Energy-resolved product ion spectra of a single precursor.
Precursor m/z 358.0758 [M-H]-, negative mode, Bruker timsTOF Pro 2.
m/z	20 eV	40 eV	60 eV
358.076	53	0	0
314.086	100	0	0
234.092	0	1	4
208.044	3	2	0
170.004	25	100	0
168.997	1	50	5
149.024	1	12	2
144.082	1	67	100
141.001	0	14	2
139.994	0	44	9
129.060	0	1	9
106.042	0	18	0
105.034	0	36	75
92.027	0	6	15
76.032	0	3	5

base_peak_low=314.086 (C17H16NO3S-); base_peak_high=144.082 (C10H10N-)
1. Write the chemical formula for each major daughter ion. 314.086 C17H16NO3S-, 170.004 C7H6O3S-, 168.997 C7H5O3S-, 149.024 C8H5O3-, 144.082 C10H10N-, 141.001 C6H5O2S-, 139.994 C6H4O2S-, 106.042 C7H6O-
2. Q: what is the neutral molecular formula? C18H17NO5S
3. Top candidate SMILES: O=S(=O)(c1ccc(C(=O)O)cc1OC)N1CC2(CC2)c2ccccc21
